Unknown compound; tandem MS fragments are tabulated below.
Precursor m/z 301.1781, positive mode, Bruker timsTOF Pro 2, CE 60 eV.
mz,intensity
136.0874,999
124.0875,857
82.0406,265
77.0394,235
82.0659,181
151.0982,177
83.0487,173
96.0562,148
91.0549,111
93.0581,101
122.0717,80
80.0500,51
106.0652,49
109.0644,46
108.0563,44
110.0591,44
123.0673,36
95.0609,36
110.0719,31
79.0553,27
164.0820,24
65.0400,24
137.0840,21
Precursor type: [M+H]+. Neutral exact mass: 300.1699. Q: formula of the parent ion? C15H21N6O+. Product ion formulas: 151.0982 C7H11N4+, 136.0874 C7H10N3+, 124.0875 C6H10N3+, 96.0562 C4H6N3+, 91.0549 C7H7+, 82.0659 C5H8N+, 82.0406 C3H4N3+, 77.0394 C6H5+. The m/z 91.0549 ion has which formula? C7H7+. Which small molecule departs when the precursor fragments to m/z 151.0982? C8H10N2O. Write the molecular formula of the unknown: C15H20N6O. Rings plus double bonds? 9. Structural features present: amide; alkyne. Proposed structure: C#CCCC1(CCC(=O)NCc2nnc3n2CCCC3)N=N1.
